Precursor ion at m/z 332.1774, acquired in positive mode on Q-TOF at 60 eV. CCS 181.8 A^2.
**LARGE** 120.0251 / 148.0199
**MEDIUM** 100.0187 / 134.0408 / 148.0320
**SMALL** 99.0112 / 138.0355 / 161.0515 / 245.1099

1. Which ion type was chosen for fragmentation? [M+H]+
2. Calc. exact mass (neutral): 331.1696
3. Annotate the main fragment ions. 245.1099 C14H14FN2O+, 148.0199 C8H3FNO+, 134.0408 C8H5FN+, 120.0251 C7H3FN+, 100.0187 C7H2N+
4. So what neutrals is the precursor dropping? C4H9NO (morpholine) to 245.1099
5. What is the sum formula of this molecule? C18H22FN3O2
6. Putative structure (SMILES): O1CCN(CC2CCCCN2C(=O)c2ccc(F)c(C#N)c2)CC1
